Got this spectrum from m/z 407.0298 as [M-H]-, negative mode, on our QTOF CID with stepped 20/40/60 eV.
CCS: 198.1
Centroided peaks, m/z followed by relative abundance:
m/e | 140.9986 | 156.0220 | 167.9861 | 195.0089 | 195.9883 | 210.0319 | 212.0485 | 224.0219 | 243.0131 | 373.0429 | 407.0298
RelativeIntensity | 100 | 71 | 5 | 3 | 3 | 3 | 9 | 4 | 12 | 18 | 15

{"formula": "C18H17ClN2O3S2", "name": "N-(3-chloro-4-methoxyphenyl)-2-({[2-(furan-2-yl)-1,3-thiazol-4-yl]methyl}sulfanyl)propanamide", "smiles": "COc1ccc(NC(=O)C(C)SCc2csc(-c3ccco3)n2)cc1Cl"}
